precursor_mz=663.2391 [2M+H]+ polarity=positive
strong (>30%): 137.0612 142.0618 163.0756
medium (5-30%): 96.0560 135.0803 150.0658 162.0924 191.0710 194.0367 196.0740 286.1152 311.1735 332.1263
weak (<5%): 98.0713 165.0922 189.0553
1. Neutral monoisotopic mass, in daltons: 331.1168
2. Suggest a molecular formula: C16H17N3O5
3. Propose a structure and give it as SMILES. COc1ccc2c(c1)OCC(C(=O)Nc1cnn(CC(=O)O)c1)C2
4. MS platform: Bruker timsTOF Pro 2
5. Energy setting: 60 eV
6. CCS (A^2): 248.1
